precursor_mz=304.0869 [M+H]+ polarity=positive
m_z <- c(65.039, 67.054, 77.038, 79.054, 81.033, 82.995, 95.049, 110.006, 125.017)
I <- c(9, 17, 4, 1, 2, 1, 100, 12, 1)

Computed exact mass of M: 303.0790
Candidate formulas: C13H13N5O2S (+2.1 ppm), C10H17ClF3N3S (+4.1 ppm), C9H19ClFN3O3S (-7.7 ppm), C7H13ClF3N7O (-8.6 ppm); 50 CHNOPSFCl formulas within 10 ppm
Neutral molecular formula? C13H13N5O2S
Assign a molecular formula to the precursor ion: C13H14N5O2S+
Structure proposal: CC(NC(=O)Cn1nnc(-c2cccs2)n1)c1ccco1
Instrument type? Bruker timsTOF Pro 2
CE: 60 eV
CCS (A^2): 174.9
